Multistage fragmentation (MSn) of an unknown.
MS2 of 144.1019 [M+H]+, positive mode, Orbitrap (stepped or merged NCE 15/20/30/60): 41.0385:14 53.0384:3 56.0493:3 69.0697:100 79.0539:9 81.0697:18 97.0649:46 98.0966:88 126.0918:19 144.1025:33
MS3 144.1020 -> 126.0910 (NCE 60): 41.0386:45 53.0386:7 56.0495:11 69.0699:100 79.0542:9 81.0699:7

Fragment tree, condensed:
C7H14NO2+ -(H2O)-> C7H12NO+
Question: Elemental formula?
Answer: C7H13NO2
Question: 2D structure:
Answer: NCC1(C(=O)O)CCCC1
Question: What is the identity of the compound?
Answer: 1-(aminomethyl)cyclopentanecarboxylic acid
